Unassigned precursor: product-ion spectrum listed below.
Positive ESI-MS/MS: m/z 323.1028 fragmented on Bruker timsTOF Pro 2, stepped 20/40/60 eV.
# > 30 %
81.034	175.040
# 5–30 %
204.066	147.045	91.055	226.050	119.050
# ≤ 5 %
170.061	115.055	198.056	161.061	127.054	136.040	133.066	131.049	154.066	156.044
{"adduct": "[M+H]+", "formula": "C18H14N2O4", "smiles": "c1(CNC(=O)c2occc2COc2cccc(C#N)c2)ccco1"}
